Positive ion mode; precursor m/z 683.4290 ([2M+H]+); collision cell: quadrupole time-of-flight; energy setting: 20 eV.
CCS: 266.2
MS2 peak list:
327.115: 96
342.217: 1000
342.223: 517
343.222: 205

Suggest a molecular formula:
C20H27N3O2
